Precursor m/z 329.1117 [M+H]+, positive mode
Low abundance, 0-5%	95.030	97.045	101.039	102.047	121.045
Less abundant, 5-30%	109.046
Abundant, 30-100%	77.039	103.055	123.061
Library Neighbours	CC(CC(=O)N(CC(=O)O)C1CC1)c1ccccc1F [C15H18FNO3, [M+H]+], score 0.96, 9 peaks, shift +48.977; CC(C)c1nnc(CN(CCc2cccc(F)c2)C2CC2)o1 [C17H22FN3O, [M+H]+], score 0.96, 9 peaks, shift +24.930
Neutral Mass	328.1035
Formula	C15H15F3N2O3
Fragments	103.055 C8H7+; 97.045 C6H6F+; 77.039 C6H5+
Diagnostic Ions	77.039 = phenyl
Groups	amide; benzene ring; aryl fluoride
Smiles	Cc1onc(OC(F)F)c1NC(=O)CC(C)c1ccccc1F
Instrument	Bruker timsTOF Pro 2
Collision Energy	60 eV
Ccs	167.1
